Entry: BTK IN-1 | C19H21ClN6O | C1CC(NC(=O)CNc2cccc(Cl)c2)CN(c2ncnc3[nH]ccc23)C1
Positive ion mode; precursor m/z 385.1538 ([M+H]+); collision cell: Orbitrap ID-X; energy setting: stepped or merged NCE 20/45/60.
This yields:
(84.0808, 0.56)[C5H10N+]  (140.0262, 1.00)[C7H7ClN+]  (165.0104, 0.74)  (201.1138, 0.38)[C11H13N4+]  (218.1404, 0.40)[C11H16N5+]  (222.0321, 0.36)  (385.1544, 0.39)[C19H22ClN6O+]
